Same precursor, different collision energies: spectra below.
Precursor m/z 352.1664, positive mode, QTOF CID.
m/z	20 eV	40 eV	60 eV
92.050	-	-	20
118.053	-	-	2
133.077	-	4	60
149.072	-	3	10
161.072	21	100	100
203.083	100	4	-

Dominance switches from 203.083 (C11H11N2O2+) to 161.072 (C9H9N2O+) across the collision energy range.
Question: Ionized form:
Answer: [M+H]+
Question: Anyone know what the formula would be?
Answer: C20H21N3O3
Question: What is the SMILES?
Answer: CC1COc2ccccc2N1C(=O)CCn1c(=O)n(C)c2ccccc21
